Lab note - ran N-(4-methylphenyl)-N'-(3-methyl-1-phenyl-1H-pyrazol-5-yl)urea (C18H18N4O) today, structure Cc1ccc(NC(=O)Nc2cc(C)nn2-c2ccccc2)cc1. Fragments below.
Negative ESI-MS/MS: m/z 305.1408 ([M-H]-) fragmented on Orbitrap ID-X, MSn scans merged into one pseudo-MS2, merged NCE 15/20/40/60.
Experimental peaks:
65.0144 100
172.0878 81
92.0506 41
106.0662 15
305.1396 5
